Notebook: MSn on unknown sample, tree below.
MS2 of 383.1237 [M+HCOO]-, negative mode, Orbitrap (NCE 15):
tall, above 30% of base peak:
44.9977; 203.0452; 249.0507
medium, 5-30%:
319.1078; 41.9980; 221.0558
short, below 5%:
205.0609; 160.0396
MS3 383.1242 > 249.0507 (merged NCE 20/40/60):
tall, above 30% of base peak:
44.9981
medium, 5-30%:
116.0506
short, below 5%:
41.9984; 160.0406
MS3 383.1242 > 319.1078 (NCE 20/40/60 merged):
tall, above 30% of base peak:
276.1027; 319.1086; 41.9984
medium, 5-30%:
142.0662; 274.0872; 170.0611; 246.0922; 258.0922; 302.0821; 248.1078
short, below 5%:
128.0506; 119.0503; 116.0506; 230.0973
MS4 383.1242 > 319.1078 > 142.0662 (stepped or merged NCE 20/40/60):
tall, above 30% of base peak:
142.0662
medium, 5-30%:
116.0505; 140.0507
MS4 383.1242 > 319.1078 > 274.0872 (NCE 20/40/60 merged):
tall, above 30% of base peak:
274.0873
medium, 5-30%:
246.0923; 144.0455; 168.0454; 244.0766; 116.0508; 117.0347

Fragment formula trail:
C20H19N2O6- -(CH4O3)-> C19H15N2O3- -(C9H7NO3)-> C10H8N-
C20H19N2O6- -(CH4O3)-> C19H15N2O3- -(CH3NO)-> C18H12NO2-
FORMULA: C19H18N2O4
SMILES: CC(C(=O)c1ccccc1)C1(O)C(=O)N(CC(N)=O)c2ccccc21
